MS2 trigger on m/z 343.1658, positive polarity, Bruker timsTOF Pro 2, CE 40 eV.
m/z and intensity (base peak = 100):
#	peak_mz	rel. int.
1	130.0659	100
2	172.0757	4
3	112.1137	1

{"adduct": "[M+H]+", "formula": "C19H22N2O4", "fragments": "172.0757 C11H10NO+; 130.0659 C9H8N+", "smiles": "CC(=O)N1C=Cc2ccccc2C1CC(=O)NC1(C(=O)O)CCCC1"}
